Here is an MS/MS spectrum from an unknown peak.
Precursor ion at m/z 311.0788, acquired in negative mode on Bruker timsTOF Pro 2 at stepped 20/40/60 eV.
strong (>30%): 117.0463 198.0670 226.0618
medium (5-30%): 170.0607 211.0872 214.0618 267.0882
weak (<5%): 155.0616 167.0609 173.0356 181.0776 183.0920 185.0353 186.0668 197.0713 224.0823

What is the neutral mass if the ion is [M-H]-? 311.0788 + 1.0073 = 312.0861 Da.
54 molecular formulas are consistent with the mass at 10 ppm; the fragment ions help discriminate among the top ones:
C8H17F4N2O4P -0.4 ppm, 92%
C15H12N4O4 +0.7 ppm, 100%
C9H13N8O3P +4.0 ppm, 99%
C10H12F4N4O3 +4.9 ppm, 92%
Equal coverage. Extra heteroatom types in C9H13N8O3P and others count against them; C15H12N4O4 stands (+0.7 ppm, RDBE 12).
Here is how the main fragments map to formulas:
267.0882 C14H11N4O2-, loss of carbon dioxide (CO2)
226.0618 C12H8N3O2-, loss of C3H3NO2
224.0823 C13H10N3O-, loss of C2HNO3
214.0618 C11H8N3O2-, loss of C4H3NO2
198.0670 C11H8N3O-, loss of C4H3NO3
186.0668 C10H8N3O-, loss of C5H3NO3
170.0607 C11H8NO-, loss of C4H3N3O3
The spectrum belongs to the C15H12N4O4 compound Cc1nn2c(nc1=O)-c1ccccc1N1C(=O)CCC12C(=O)O.
